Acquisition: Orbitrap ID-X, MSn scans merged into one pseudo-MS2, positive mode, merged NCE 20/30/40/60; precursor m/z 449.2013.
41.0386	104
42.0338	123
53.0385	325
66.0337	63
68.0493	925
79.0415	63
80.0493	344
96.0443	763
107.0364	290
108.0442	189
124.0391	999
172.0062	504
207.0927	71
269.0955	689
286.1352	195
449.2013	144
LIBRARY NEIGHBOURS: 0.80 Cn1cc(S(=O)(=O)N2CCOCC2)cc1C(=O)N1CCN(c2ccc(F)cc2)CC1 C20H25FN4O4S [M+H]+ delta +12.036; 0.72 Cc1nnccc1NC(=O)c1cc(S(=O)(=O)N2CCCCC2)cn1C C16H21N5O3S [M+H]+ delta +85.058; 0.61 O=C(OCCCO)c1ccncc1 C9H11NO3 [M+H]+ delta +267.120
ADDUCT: [M+H]+
NEUTRAL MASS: 448.1944
CANDIDATE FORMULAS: C22H29FN4O3S (-0.9 ppm), C18H32ClF3N2O5 (-2.6 ppm), C17H32N6O4S2 (+3.1 ppm), C24H32O6S (+4.6 ppm); 92 CHNOPSFCl formulas within 5 ppm
FORMULA: C22H29FN4O3S
RDBE: 10
SMILES: CC1CCN(S(=O)(=O)c2cc(C(=O)N3CCN(c4ccccc4F)CC3)n(C)c2)CC1
NAME: 1-(2-FLUOROPHENYL)-4-{1-METHYL-4-[(4-METHYLPIPERIDIN-1-YL)SULFONYL]-1H-PYRROLE-2-CARBONYL}PIPERAZINE
